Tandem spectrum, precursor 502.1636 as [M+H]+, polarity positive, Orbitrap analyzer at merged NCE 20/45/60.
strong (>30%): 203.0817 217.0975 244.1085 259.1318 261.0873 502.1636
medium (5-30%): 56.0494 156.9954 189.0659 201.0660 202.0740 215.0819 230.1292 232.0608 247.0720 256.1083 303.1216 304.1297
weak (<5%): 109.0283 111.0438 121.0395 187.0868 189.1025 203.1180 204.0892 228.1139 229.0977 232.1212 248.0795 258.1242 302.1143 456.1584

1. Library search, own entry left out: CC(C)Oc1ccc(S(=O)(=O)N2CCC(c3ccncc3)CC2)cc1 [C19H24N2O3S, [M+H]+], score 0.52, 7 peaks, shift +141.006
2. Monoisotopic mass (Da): 501.1570
3. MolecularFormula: C24H27N3O7S
4. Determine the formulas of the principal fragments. 261.0873 C13H13N2O4+; 244.1085 C13H14N3O2+; 217.0975 C12H13N2O2+; 215.0819 C12H11N2O2+; 203.0817 C11H11N2O2+
5. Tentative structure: CC(C)Oc1ccc(S(=O)(=O)N2CCN(c3ccc(-c4ncco4)c(OCC(=O)O)c3)CC2)cc1
6. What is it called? Asapiprant
